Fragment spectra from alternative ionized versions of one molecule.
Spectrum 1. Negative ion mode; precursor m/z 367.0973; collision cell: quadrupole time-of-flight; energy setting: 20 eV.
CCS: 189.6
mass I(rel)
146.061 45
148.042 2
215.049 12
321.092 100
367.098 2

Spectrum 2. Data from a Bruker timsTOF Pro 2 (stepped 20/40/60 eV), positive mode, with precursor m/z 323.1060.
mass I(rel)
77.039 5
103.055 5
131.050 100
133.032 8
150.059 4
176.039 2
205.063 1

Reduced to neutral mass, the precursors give 322.0991 from 367.0973 as [M+HCOO]-, 322.0987 from 323.1060 as [M+H]+.
{"formula": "C15H18N2O4S", "fragments": "from the [M+HCOO]- precursor, 321.092 C15H17N2O4S-; 146.061 C9H8NO-", "smiles": "c1cccc2oc(CNC(=O)NCC3CCS(=O)(=O)C3)cc12"}
